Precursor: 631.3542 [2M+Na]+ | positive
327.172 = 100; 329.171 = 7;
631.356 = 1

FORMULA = C14H28N2O3S
INSTRUMENT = Bruker timsTOF Pro 2
COLLISION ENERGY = 20 eV
CCS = 254.4
